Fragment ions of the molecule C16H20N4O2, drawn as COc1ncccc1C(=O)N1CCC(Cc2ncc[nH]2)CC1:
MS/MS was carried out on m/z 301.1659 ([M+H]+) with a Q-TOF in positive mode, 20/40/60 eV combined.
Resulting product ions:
strong (>30%): 136.040 180.150 301.167
medium (5-30%): 78.035 80.050 108.045 163.124
weak (<5%): 106.029 122.024
